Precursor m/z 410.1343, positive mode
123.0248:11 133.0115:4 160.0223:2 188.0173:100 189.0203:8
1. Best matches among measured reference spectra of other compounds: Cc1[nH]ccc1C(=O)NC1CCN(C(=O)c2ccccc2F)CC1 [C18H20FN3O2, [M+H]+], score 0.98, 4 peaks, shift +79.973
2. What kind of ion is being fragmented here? [M+H]+
3. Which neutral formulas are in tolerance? C22H20FN3O2S (+2.4 ppm), C14H24FN5O4S2 (+4.0 ppm), C12H22ClFN9O2P (-8.9 ppm), C12H22F3N3O9 (-9.3 ppm); 175 CHNOPSFCl formulas within 10 ppm
4. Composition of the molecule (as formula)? C22H20FN3O2S
5. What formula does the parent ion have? C22H21FN3O2S+
6. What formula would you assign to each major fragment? 123.0248 C7H4FO+
7. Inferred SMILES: Fc1cccc(C(=O)N2CCCN(C(=O)c3ncsc3-c3ccccc3)CC2)c1
8. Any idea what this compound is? 1-(3-fluorobenzoyl)-4-(5-phenyl-1,3-thiazole-4-carbonyl)-1,4-diazepane
9. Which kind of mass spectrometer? Bruker timsTOF Pro 2
10. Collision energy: 40 eV
11. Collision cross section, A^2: 193.8
